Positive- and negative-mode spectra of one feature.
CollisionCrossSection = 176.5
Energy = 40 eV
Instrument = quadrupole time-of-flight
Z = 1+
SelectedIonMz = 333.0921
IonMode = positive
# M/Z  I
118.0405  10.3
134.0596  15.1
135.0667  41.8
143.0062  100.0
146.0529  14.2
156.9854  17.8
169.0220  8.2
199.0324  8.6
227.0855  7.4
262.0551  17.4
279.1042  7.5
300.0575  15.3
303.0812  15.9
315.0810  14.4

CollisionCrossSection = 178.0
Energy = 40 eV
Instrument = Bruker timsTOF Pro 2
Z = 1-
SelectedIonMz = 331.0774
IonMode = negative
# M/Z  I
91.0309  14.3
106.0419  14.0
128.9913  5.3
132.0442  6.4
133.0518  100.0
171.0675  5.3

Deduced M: 332.0848 from 333.0921 as [M+H]+; 332.0847 from 331.0774 as [M-H]-.
1. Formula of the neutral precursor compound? C16H14ClFN4O
2. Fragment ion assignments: from the [M-H]- precursor, 171.0675 C9H7N4-; 133.0518 C6H5N4-; 128.9913 C6H3ClF-
3. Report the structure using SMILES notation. C1(c2ccc(Cl)c(F)c2)OCCC1Nc1ncnc2[nH]ccc12
